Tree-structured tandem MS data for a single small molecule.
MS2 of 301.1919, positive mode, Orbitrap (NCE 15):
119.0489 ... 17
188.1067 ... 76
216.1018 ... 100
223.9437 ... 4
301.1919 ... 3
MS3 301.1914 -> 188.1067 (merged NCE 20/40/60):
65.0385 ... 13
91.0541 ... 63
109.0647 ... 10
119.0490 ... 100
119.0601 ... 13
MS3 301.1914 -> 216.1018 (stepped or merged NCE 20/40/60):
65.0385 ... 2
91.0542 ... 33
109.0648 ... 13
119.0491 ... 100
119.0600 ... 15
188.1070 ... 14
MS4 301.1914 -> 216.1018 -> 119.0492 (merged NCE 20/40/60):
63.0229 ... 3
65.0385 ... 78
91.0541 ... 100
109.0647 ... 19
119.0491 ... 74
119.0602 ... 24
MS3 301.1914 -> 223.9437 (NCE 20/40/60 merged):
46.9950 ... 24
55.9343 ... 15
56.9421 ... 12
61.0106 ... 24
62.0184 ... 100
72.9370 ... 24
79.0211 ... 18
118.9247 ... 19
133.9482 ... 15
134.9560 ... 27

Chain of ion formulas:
C18H25N2O2+ -(C6H11NO)-> C12H14NO+
C18H25N2O2+ -(C5H11N)-> C13H14NO2+ -(C5H7NO)-> C8H7O+
Fragmented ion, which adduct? [M+H]+
MolecularFormula: C18H24N2O2
Which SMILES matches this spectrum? Cc1ccc(C(=O)N2CCCC2C(=O)NC2CCCC2)cc1
